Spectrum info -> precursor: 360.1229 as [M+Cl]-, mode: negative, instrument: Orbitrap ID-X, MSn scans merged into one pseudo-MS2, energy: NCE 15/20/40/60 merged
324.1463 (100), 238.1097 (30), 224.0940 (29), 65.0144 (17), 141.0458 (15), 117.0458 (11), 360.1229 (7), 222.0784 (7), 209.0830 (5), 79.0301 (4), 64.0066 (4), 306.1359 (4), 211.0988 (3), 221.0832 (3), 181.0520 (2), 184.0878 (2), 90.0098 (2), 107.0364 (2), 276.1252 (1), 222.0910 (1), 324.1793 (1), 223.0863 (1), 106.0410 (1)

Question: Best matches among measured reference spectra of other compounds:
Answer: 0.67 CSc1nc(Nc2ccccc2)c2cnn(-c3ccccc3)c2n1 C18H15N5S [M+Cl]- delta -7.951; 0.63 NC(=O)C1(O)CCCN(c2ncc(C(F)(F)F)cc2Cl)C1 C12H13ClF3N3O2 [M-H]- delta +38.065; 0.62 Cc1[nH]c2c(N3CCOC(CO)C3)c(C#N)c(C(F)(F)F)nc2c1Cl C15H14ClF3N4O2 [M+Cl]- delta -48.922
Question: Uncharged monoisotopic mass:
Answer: 325.1539
Question: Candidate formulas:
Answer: C17H19N5O2 (-1.2 ppm), C16H23NO6 (+3.0 ppm), C14H28FNO2S2 (-3.2 ppm); 15 CHNOPSFCl formulas within 5 ppm
Question: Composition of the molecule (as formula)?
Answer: C17H19N5O2
Question: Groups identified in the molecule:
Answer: alcohol; benzene ring; pyrazole; pyrimidine
Question: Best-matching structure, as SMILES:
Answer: Cc1nc(NCC2(O)CCOC2)c2cnn(-c3ccccc3)c2n1
